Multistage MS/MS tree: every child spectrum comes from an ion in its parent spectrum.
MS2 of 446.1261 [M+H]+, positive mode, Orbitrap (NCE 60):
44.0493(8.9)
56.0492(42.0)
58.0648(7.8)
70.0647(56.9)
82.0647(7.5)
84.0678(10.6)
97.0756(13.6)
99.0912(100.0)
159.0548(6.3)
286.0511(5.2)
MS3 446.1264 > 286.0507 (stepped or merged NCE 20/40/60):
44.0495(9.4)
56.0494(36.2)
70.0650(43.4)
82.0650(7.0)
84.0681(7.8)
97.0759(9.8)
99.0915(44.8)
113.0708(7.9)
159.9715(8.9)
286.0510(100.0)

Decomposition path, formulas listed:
C20H22Cl2N7O+ -(C8H8N4)-> C12H14Cl2N3O+
Deduce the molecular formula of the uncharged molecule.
C20H21Cl2N7O
Canonical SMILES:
Cc1ccc(-n2nnnc2CN2CCN(C(=O)Nc3ccc(Cl)c(Cl)c3)CC2)cc1
